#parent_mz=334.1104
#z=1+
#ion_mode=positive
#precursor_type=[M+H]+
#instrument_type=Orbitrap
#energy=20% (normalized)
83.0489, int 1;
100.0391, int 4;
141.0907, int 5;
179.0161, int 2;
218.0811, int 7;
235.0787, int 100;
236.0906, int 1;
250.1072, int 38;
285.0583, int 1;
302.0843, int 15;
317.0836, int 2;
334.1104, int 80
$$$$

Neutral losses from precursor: CH4O (methanol) to 302.0843. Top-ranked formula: C17H19NO4S. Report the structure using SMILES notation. COC(=O)C1=C(N)OC2=C(C(=O)CC(C)(C)C2)C1c1cccs1. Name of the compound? methyl 2-amino-7,7-dimethyl-5-oxo-4-(thiophen-2-yl)-5,6,7,8-tetrahydro-4H-chromene-3-carboxylate.
